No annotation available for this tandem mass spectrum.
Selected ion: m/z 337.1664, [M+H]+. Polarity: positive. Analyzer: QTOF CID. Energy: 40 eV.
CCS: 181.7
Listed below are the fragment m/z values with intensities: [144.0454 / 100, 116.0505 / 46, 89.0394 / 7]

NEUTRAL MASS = 336.1586
FORMULA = C19H20N4O2
RDBE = 12
SMILES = Cc1noc(C23CCCC2CN(C(=O)c2ccc(C#N)cc2C)C3)n1
